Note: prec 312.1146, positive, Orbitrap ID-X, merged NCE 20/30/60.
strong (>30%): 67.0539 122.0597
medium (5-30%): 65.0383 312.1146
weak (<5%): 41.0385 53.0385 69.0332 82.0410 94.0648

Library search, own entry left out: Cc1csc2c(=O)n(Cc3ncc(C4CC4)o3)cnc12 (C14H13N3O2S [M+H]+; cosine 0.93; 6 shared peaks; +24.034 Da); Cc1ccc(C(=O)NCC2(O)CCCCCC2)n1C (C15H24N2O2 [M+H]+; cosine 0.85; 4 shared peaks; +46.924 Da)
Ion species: [M+H]+
Top-ranked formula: C17H14FN3O2
Ion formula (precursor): C17H15FN3O2+
Assign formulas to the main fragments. 122.0597 C7H8NO+
Product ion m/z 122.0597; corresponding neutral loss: C10H7FN2O
Assigned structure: O=c1ccc(-c2ccccc2F)nn1Cc1ncc(C2CC2)o1
